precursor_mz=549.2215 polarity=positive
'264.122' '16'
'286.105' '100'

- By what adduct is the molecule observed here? [2M+Na]+
- Deduce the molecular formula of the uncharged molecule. C14H17NO4
- Instrument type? Bruker timsTOF Pro 2
- Collision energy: 40 eV
- Collision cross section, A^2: 214.3
